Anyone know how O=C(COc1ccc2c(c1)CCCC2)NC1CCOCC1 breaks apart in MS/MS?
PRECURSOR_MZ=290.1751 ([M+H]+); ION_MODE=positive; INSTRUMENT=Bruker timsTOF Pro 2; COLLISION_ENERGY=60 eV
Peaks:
77.0391 35 C6H5+
79.0543 29 C6H7+
91.0545 999 C7H7+
98.0604 23 C5H8NO+
103.0542 51 C8H7+
105.0701 109 C8H9+
107.0493 87 C7H7O+
115.0546 139 C9H7+
116.0623 275 C9H8+
120.0571 102 C8H8O+
128.0623 81 C10H8+
129.0702 146 C10H9+
131.0859 221 C10H11+
133.1013 27 C10H13+
146.0729 27 C10H10O+
161.0961 44 C11H13O+
Ion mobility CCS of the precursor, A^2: 176.5
